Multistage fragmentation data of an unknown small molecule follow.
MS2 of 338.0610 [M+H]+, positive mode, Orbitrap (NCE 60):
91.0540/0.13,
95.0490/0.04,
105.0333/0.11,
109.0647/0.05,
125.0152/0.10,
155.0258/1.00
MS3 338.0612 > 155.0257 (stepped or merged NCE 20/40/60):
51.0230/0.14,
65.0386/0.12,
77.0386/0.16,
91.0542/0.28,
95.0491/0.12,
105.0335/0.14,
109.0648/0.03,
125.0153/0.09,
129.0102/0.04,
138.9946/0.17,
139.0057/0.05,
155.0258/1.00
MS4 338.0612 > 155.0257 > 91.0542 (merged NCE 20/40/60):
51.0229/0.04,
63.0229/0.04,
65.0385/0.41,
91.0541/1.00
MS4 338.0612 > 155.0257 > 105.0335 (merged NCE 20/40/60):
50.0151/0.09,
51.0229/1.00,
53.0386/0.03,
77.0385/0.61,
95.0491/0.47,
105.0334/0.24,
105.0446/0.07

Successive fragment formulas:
C16H17ClNO3S+ -(C8H9NO2S)-> C8H8ClO+ -(CHClO)-> C7H7+
C16H17ClNO3S+ -(C8H9NO2S)-> C8H8ClO+ -(CH3Cl)-> C7H5O+
Which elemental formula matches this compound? C16H16ClNO3S. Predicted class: Carboxylic acids and derivatives / Amino acids, peptides, and analogues. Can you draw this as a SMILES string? COC(=O)C(c1ccccc1Cl)N1CCC2SC(=O)C=C2C1. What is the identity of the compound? clopidogrel thiolactone.
